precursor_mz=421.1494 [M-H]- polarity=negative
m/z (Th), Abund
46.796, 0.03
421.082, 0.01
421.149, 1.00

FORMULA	C20H21F3N4O3
INSTRUMENT	Orbitrap ID-X
COLLISION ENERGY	NCE 20%
